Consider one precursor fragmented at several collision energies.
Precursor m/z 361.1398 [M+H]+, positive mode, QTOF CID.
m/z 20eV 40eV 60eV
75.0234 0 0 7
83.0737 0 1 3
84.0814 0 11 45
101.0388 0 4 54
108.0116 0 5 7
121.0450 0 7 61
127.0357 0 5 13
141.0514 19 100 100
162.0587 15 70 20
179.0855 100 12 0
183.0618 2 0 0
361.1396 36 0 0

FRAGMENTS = 162.0587 C6H12NO2S+, 141.0514 C8H7F2+, 127.0357 C7H5F2+, 121.0450 C8H6F+, 101.0388 C8H5+, 84.0814 C5H10N+
FORMULA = C16H22F2N2O3S
SMILES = CC(CC(=O)NC1CCCN(S(C)(=O)=O)C1)c1ccc(F)cc1F
